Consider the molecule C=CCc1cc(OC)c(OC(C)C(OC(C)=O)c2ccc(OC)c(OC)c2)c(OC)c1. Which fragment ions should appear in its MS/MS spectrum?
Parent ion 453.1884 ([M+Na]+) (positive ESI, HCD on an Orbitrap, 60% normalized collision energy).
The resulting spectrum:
- moderate (5-30%): 193.0862 [C11H13O3+], 103.0540 [C8H7+], 135.0804 [C9H11O+], 79.0540 [C6H7+], 107.0490 [C7H7O+], 91.0541 [C7H7+], 151.0753 [C9H11O2+], 121.0647 [C8H9O+], 161.0597 [C10H9O2+], 163.0752 [C10H11O2+], 120.0569 [C8H8O+], 178.0991 [C11H14O2+], 134.0725 [C9H10O+], 119.0490 [C8H7O+]
- major (above 30% of base peak): 133.0647 [C9H9O+], 118.0412 [C8H6O+], 105.0697 [C8H9+], 150.0676 [C9H10O2+], 165.0911 [C10H13O2+], 124.0517 [C7H8O2+]
